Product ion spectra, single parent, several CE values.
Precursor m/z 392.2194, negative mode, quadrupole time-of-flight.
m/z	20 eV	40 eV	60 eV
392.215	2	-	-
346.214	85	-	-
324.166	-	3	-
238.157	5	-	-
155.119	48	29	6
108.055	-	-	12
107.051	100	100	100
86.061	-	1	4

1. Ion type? [M+HCOO]-
2. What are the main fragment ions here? 346.214 C19H28N3O3-; 155.119 C8H15N2O-; 107.051 C7H7O-
3. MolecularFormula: C19H29N3O3
4. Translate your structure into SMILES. CCNC(=O)C1CCCN(C(=O)NC(C)COc2cccc(C)c2)C1
